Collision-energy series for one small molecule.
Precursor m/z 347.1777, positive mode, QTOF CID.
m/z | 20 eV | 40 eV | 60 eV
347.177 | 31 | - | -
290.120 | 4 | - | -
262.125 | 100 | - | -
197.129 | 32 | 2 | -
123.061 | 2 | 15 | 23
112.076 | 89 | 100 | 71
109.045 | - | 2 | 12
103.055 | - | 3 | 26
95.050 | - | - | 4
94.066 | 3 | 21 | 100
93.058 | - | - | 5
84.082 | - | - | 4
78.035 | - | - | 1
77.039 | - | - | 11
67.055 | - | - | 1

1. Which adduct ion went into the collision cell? [M+H]+
2. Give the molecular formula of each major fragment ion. 262.125 C15H17FNO2+, 123.061 C8H8F+, 112.076 C6H10NO+, 109.045 C7H6F+
3. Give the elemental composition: C19H23FN2O3
4. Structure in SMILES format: O=C(NC1CC1)C1CC2OCCC2N1C(=O)CCc1ccccc1F
